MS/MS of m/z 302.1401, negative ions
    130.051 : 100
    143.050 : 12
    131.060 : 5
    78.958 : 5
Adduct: [M-H]-
Candidate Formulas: C17H21NO4 (+1.0 ppm), C11H22N5O3P (+4.5 ppm), C15H20F3NO2 (+9.1 ppm); 23 CHNOPSFCl formulas within 10 ppm
Formula: C17H21NO4
Precursor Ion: C17H20NO4-
Fragments: 143.050 C10H7O-; 131.060 C5H9NO3-; 130.051 C5H8NO3-
Smiles: O=C(O)C1CN(C(=O)CC2CCCc3ccccc32)CCO1
Instrument: Bruker timsTOF Pro 2
Collision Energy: 60 eV
Ccs: 173.8
